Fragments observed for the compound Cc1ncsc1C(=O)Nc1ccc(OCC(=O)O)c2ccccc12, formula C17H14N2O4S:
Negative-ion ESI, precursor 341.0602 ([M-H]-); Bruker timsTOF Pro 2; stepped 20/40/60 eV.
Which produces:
Tall (above 30% of base peak) | 184.041 [C11H6NO2-] 282.047 [C15H10N2O2S-] 283.054 [C15H11N2O2S-]
Medium (5-30%) | 70.996 128.050 [C9H6N-] 198.056 [C12H8NO2-] 238.033 [C14H8NOS-] 297.070 [C16H13N2O2S-]
